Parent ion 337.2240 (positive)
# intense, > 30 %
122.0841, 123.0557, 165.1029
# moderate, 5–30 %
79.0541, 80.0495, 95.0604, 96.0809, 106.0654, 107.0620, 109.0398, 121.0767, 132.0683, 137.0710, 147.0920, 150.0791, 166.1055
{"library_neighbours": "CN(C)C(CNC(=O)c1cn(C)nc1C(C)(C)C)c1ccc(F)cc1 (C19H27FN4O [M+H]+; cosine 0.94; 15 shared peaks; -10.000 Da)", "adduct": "[M+H]+", "formula": "C17H28N4O3", "fragments": "165.1029 C9H13N2O+; 123.0557 C6H7N2O+; 122.0841 C7H10N2+", "name": "2-[1-(3-tert-butyl-1-methyl-1H-pyrazole-4-carbonyl)-3-hydroxypiperidin-3-yl]-N-methylacetamide", "smiles": "CNC(=O)CC1(O)CCCN(C(=O)c2cn(C)nc2C(C)(C)C)C1", "instrument": "Bruker timsTOF Pro 2", "collision_energy": "60 eV", "ccs": "182.3"}
